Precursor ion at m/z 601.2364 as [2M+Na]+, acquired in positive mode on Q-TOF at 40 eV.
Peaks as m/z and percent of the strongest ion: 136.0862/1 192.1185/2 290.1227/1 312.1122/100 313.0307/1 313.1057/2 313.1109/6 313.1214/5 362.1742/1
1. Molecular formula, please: C15H16FN3O2
2. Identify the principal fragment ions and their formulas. 312.1122 C15H16FN3NaO2+
3. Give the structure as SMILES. Cc1ccc(C(=O)OCc2nnc(C)n2C2CC2)c(F)c1
4. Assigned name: (4-cyclopropyl-5-methyl-4H-1,2,4-triazol-3-yl)methyl 2-fluoro-4-methylbenzoate
